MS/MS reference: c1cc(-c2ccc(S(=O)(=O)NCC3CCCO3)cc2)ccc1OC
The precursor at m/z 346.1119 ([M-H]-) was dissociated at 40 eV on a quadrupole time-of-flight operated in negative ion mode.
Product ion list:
168.0587 (40), 184.0523 (56), 196.0763 (100), 232.0194 (23), 232.0379 (5), 247.0446 (5), 260.0390 (74), 346.1133 (5)
